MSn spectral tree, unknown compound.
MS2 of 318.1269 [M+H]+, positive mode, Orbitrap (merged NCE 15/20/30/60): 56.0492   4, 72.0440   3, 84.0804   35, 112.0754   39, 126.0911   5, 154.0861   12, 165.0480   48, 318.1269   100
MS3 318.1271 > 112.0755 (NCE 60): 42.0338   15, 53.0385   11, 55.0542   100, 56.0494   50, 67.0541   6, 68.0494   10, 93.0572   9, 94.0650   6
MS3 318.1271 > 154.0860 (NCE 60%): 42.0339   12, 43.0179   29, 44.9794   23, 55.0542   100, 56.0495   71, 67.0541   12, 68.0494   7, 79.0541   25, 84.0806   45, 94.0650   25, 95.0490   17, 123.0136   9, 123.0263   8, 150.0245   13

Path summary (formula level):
C16H20N3O2S+ -(C10H10N2OS)-> C6H10NO+
C16H20N3O2S+ -(C8H8N2S)-> C8H12NO2+
1. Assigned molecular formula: C16H19N3O2S
2. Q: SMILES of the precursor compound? CC(=O)N1CCC(C(=O)Nc2nc3c(C)cccc3s2)CC1
